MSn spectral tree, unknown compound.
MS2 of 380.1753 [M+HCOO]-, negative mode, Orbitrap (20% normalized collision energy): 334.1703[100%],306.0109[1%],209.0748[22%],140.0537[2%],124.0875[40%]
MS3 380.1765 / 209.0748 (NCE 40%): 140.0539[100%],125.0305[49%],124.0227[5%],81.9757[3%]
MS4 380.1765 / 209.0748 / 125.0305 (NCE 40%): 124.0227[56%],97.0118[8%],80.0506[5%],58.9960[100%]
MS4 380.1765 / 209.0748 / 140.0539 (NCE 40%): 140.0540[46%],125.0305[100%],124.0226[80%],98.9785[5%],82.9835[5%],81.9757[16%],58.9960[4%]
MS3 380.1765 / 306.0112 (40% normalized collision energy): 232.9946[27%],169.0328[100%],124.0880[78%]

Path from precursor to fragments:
C17H26N5O3S-, minus C7H13N3O2 gives C10H13N2OS-, minus C4H6NO gives C6H7NS-
C17H26N5O3S-, minus C7H13N3O2 gives C10H13N2OS-, minus C3H3NO gives C7H10NS-
formula	C16H25N5OS
smiles	CCc1cc(NC(=O)NC(C)c2nc(C(C)(C)C)cs2)n(C)n1
